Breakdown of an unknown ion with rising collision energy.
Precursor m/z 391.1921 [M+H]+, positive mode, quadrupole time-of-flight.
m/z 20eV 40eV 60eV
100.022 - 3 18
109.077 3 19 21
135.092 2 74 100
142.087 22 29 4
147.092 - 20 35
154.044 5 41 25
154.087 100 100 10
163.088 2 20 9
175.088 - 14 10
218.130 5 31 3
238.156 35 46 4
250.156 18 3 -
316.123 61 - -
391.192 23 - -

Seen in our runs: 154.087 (C8H12NO2+) tops the low-energy scan, 135.092 (C8H11N2+) tops the high-energy scan.
Question: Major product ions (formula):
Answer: 316.123 C15H18N5OS+, 250.156 C13H20N3O2+, 238.156 C12H20N3O2+, 218.130 C12H16N3O+, 175.088 C10H11N2O+, 163.088 C9H11N2O+, 154.087 C8H12NO2+, 154.044 C6H8N3S+
Question: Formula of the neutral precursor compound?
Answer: C18H26N6O2S
Question: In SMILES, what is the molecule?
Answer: COCCN1C(=O)CC(CNc2nc(C3CC3)ns2)C1c1cnn(C)c1C
